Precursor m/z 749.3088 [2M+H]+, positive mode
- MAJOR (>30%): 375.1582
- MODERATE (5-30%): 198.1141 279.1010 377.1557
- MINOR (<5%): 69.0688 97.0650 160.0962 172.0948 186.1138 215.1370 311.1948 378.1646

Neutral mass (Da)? 374.1512
So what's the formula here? C16H26N2O6S
Precursor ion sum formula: C32H53N4O12S2+
What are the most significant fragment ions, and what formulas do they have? 375.1582 C16H27N2O6S+, 279.1010 C10H19N2O5S+, 160.0962 C7H14NO3+
Structural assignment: O=C(O)C(O)C1CCCN(S(=O)(=O)C2CN(C(=O)C3CCCC3)C2)C1
Can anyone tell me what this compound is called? 2-{1-[(1-cyclopentanecarbonylazetidin-3-yl)sulfonyl]piperidin-3-yl}-2-hydroxyacetic acid
Instrument: Bruker timsTOF Pro 2
CE: 20/40/60 eV combined
CCS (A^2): 256.4
